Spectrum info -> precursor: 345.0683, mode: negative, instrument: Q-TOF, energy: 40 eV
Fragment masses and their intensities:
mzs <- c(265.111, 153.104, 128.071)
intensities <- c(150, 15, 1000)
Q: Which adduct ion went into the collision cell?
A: [M-H]-
Q: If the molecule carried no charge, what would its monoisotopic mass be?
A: 346.0754
Q: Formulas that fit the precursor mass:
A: C14H19ClN2O4S (+0.5 ppm), C13H19N2O5PS (+1.0 ppm), C10H17F6O4P (-3.7 ppm); 114 CHNOPSFCl formulas within 10 ppm
Q: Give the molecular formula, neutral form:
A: C14H19ClN2O4S
Q: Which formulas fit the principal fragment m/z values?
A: 128.071 C6H10NO2-
Q: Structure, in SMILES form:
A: CC(NS(=O)(=O)N1CCC(C(=O)O)CC1)c1cccc(Cl)c1
